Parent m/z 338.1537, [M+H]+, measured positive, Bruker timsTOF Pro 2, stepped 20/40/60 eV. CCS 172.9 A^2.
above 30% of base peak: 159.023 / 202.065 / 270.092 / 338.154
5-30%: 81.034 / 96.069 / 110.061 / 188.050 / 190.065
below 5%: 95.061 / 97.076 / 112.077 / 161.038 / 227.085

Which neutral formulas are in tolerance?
C16H23N3O3S (+1.2 ppm), C13H22ClF2N5O (-5.0 ppm), C11H23F4N3O2S (+5.1 ppm), C16H23F4NS (-6.9 ppm); 46 CHNOPSFCl formulas within 10 ppm
Deduce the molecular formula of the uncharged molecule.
C16H23N3O3S
Can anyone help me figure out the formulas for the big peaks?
270.092 C11H16N3O3S+; 227.085 C10H15N2O2S+; 110.061 C6H8NO+; 96.069 C5H8N2+; 81.034 C5H5O+
Which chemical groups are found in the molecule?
sulfonamide; furan; pyrazole
Structure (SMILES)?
Cc1nn(C2CCCC2)c(C)c1S(=O)(=O)N(C)Cc1ccco1
What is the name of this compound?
1-cyclopentyl-N-[(furan-2-yl)methyl]-N,3,5-trimethyl-1H-pyrazole-4-sulfonamide
